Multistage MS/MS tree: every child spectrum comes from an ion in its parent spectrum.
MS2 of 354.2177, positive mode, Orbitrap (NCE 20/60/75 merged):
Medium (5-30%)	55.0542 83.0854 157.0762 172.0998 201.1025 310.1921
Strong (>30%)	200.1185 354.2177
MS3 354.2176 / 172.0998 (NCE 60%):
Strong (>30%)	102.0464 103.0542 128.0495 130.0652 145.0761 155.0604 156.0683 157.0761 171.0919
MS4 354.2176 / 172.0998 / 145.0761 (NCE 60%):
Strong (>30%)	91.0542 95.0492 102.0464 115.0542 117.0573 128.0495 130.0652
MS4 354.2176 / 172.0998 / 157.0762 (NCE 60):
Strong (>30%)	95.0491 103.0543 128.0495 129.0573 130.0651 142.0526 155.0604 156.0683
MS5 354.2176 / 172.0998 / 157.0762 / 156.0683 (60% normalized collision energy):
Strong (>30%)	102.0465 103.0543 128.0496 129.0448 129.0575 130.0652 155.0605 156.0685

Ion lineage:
C21H28N3O2+, minus C10H16NO2 gives C11H12N2+, minus C2H3 gives C9H9N2+
C21H28N3O2+, minus C10H16NO2 gives C11H12N2+, minus CH3 gives C10H9N2+, minus H gives C10H8N2+
1. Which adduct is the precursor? [M+H]+
2. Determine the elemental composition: C21H27N3O2
3. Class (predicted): Organoheterocyclic compounds > Quinolines and derivatives > Aminoquinolines and derivatives
4. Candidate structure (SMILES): Cc1cc(N2CCOCC2)nc2ccc(NC(=O)C3CCCCC3)cc12
